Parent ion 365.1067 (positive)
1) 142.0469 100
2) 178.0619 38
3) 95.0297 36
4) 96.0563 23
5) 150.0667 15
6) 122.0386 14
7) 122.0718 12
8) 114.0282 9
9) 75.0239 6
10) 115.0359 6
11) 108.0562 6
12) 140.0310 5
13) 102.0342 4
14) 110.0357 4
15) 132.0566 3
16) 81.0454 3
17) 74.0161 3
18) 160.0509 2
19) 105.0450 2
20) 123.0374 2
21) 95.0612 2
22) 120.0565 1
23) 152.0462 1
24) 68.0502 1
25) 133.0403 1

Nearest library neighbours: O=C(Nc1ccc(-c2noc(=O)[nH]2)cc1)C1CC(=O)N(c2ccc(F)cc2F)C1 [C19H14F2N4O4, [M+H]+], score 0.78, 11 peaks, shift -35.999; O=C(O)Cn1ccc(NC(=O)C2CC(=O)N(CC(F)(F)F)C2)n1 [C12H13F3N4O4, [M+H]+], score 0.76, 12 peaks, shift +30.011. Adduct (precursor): [M+H]+. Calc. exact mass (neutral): 364.0983. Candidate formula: C16H14F2N4O4. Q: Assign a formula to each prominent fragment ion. 150.0667 C7H8N3O+, 142.0469 C7H6F2N+, 140.0310 C7H4F2N+, 122.0718 C6H8N3+, 122.0386 C7H5FN+, 115.0359 C6H5F2+, 102.0342 C7H4N+, 95.0297 C6H4F+. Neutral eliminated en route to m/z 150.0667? C9H7F2NO3. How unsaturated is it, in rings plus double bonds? 11. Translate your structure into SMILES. O=C(O)Cn1ccc(NC(=O)C2CC(=O)N(c3ccc(F)cc3F)C2)n1. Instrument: Bruker timsTOF Pro 2. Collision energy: 60 eV. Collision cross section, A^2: 184.4.
